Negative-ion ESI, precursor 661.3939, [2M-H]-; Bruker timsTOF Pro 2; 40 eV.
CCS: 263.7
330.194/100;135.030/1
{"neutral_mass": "331.2008", "formula": "C17H25N5O2", "rdbe": "8", "groups": "amide", "smiles": "C1(CCCC(=O)NC(C)c2nnc3c(=O)[nH]ccn23)CCCCC1"}
